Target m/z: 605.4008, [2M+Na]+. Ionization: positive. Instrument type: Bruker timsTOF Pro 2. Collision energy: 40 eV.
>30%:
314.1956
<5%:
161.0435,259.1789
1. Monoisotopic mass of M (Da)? 291.2059
2. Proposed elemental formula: C15H25N5O
3. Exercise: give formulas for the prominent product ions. 314.1956 C15H25N5NaO+; 161.0435 C5H6N4NaO+
4. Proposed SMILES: CCn1cc(NC(=O)N2CC3CCC(C)(C2)C3(C)C)nn1
